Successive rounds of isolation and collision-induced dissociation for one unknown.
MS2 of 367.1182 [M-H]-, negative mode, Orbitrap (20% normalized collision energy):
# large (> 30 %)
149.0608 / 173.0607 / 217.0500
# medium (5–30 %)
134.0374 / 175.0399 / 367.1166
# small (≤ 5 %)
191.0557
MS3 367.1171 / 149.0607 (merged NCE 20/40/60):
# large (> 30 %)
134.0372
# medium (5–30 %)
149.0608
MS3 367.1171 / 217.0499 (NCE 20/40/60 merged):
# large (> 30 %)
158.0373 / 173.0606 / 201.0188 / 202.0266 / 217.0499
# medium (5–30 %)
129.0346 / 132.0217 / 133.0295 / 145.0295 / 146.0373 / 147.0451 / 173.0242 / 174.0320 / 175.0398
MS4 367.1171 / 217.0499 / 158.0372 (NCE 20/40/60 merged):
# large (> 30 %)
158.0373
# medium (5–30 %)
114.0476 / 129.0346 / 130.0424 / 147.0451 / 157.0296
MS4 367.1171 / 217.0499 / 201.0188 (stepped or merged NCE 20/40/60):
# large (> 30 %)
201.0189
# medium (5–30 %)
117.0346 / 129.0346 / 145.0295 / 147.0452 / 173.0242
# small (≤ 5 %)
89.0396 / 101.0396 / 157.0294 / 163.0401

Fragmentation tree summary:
C21H19O6-, minus C12H10O4 gives C9H9O2-
C21H19O6-, minus C9H10O2 gives C12H9O4-, minus C2H3O2 gives C10H6O2-
C21H19O6-, minus C9H10O2 gives C12H9O4-, minus CH4 gives C11H5O4-
Assigned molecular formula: C21H20O6. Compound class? Linear diarylheptanoids. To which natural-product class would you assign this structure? Shikimates and Phenylpropanoids; Diarylheptanoids. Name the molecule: (1E,4Z,6E)-5-hydroxy-1,7-bis(4-hydroxy-3-methoxyphenyl)hepta-1,4,6-trien-3-one. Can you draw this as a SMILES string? COc1cc(C=CC(=O)C=C(O)C=Cc2ccc(O)c(OC)c2)ccc1O.
